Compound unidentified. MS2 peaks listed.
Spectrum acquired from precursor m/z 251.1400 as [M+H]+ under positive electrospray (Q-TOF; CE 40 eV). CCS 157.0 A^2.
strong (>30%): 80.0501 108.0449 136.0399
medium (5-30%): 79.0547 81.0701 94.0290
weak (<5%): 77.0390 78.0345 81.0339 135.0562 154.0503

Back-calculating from [M+H]+, 251.1400 - 1.0073 yields a neutral mass of 250.1327 Da.
Formula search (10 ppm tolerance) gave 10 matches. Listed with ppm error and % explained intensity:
C10H19FN2O4 -0.6 ppm, 55%
C13H18N2O3 +3.9 ppm, 100%
C11H15FN6 -6.0 ppm, 63%
Peak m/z 136.0399 is consistent with C7H6NO2+, a subformula of C13H18N2O3 but not of C11H15FN6.
In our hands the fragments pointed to C13H18N2O3: +3.9 ppm, RDBE 6.
Proposed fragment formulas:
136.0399 C7H6NO2+, loss of C6H13NO
108.0449 C6H6NO+, loss of C7H13NO2
81.0701 C6H9+, loss of C7H10N2O3
80.0501 C5H6N+, loss of C8H13NO3
79.0547 C6H7+, loss of C7H12N2O3
The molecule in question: 5-cyclopropyl-N-[(1S,2S)-2-hydroxycyclohexyl]-1,3-oxazole-4-carboxamide (C13H18N2O3), SMILES O=C(NC1CCCCC1O)c1ncoc1C1CC1.
